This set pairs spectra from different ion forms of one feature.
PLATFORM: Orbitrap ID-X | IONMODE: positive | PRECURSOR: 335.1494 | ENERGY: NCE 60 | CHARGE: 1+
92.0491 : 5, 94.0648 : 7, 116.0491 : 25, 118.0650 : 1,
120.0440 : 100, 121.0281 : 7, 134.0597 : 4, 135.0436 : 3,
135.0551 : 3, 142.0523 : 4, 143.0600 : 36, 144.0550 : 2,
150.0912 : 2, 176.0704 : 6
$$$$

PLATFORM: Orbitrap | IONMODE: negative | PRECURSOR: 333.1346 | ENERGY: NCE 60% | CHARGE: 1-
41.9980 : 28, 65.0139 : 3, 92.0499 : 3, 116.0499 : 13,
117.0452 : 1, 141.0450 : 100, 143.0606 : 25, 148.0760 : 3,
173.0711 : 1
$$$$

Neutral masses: 334.1421 from 335.1494 as [M+H]+, 334.1419 from 333.1346 as [M-H]-.
What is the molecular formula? C19H18N4O2
For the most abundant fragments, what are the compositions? from the [M+H]+ precursor, 176.0704 C10H10NO2+; 143.0600 C9H7N2+; 120.0440 C7H6NO+; 116.0491 C8H6N+; 94.0648 C6H8N+
Proposed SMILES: CCC(=O)Nc1ccc(C(=O)NN=Cc2c[nH]c3ccccc23)cc1
